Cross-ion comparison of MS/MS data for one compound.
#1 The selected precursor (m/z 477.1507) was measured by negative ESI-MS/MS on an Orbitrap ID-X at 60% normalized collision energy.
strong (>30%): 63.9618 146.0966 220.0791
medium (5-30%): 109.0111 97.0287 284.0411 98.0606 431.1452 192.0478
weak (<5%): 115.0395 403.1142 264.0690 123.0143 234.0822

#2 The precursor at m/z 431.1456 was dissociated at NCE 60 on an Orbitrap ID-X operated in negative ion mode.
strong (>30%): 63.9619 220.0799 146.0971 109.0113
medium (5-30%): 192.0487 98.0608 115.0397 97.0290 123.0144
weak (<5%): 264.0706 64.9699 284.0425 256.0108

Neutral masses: 432.1525 from 477.1507 as [M+HCOO]-; 432.1529 from 431.1456 as [M-H]-.
formula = C22H28N2O3S2
fragments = from the [M+HCOO]- precursor, 284.0411 C12H14NO3S2-, 220.0791 C12H14NOS-, 146.0966 C10H12N-, 109.0111 C6H5S-, 63.9618 O2S-
smiles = CCc1ccc(C(C)NS(=O)(=O)c2cc3c(s2)CCN(C(=O)C2CCC2)C3)cc1
name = 5-CYCLOBUTANECARBONYL-N-[1-(4-ETHYLPHENYL)ETHYL]-4H,5H,6H,7H-THIENO[3,2-C]PYRIDINE-2-SULFONAMIDE
